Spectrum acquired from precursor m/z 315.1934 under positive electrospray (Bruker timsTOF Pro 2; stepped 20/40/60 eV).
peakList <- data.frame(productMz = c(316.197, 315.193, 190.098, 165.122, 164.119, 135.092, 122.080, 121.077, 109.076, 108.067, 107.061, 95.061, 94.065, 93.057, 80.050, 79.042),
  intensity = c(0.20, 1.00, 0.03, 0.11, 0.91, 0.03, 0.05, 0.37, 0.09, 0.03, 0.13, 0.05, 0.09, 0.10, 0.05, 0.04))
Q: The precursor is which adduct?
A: [M+H]+
Q: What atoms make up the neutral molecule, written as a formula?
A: C16H22N6O
Q: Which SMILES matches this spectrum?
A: Cn1cc(CCNC(=O)N2CCN(c3ccncc3)CC2)cn1
Q: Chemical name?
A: N-[2-(1-methyl-1H-pyrazol-4-yl)ethyl]-4-(pyridin-4-yl)piperazine-1-carboxamide
